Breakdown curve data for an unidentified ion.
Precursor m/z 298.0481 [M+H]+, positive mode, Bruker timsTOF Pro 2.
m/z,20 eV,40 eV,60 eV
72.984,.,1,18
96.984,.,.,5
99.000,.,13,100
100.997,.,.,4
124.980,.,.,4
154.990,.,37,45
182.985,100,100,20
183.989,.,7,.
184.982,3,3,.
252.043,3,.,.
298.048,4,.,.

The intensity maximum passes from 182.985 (C8H4ClO3+) at low energy to 99.000 (C5H4Cl+) at high energy.
1. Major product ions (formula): 182.985 C8H4ClO3+; 154.990 C7H4ClO2+; 99.000 C5H4Cl+
2. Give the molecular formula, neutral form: C13H12ClNO5
3. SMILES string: O=C(O)C1CCCN1C(=O)c1cc(Cl)c2c(c1)OCO2
